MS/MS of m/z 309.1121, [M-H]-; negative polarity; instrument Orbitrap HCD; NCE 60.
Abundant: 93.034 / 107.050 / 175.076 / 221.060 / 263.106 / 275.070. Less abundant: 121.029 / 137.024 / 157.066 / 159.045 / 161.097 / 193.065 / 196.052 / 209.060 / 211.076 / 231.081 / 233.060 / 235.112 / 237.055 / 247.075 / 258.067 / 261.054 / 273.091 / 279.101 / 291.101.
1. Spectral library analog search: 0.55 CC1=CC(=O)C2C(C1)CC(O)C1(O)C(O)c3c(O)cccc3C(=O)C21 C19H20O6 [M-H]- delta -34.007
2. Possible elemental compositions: C14H18F4O3 (+0.5 ppm), C13H27O2PS2 (+1.2 ppm), C10H17F3N6S (+2.0 ppm), C19H18O4 (-3.7 ppm); 24 CHNOPSFCl formulas within 5 ppm
3. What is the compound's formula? C19H18O4
4. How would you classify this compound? Phenanthrenes and derivatives / Phenanthrols
5. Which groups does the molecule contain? ketone; phenol; alcohol; benzene ring
6. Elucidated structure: CC1Cc2ccc3c(c2C(O)C1)C(=O)c1cccc(O)c1C3O
